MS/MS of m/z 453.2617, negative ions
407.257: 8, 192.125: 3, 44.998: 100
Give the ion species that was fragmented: [M+HCOO]-
Formula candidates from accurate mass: C23H32N6O (-0.6 ppm), C18H32F4N6 (+2.5 ppm), C21H37N4O2P (-4.7 ppm); 22 CHNOPSFCl formulas within 5 ppm
Candidate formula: C23H32N6O
Which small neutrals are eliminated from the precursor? CH2O2 (formic acid from the adduct) to 407.257
Tentative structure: C1CN(c2ncncc2N2CCC(C(=O)NC(C)c3ccccc3)CC2)CCN1C
Which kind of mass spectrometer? Orbitrap ID-X
Collision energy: stepped or merged NCE 15/20/60
